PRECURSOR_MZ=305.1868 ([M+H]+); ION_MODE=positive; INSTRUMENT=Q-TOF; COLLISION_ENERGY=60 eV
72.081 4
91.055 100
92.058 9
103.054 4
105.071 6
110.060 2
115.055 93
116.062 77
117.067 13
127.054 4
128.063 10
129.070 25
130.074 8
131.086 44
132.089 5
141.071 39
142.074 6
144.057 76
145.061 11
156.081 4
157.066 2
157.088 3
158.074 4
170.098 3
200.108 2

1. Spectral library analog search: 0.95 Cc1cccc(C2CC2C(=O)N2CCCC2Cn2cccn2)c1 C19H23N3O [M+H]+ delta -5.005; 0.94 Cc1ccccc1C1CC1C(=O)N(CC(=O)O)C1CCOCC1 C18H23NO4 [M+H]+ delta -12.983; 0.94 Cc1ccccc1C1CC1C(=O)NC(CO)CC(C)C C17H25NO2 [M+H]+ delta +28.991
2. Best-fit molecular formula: C17H24N2O3
3. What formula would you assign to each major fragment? 116.062 C9H8+; 115.055 C9H7+; 91.055 C7H7+
4. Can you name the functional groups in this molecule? carboxylic acid, amide, tertiary amine, benzene ring
5. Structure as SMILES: Cc1ccccc1C1CC1C(=O)N(CCN(C)C)CC(=O)O
